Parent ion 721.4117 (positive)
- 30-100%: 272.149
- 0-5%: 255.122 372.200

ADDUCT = [2M+Na]+
FORMULA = C17H27N5O3
FRAGMENTS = 272.149 C12H19N5NaO+
RDBE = 7
SMILES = CN1CCN(c2ccc(NC(=O)CNC(=O)OC(C)(C)C)nc2)CC1
NAME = tert-butyl N-({[5-(4-methylpiperazin-1-yl)pyridin-2-yl]carbamoyl}methyl)carbamate
INSTRUMENT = Bruker timsTOF Pro 2
COLLISION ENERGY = 60 eV
CCS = 279.7
